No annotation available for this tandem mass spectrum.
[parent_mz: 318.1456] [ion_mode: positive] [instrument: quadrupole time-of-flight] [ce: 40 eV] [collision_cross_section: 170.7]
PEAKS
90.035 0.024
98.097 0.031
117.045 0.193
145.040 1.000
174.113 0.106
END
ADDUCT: [M+H]+
FORMULA: C16H19N3O4
SMILES: O=C(O)COCC1CCN(C(=O)c2cc3cccnc3[nH]2)CC1
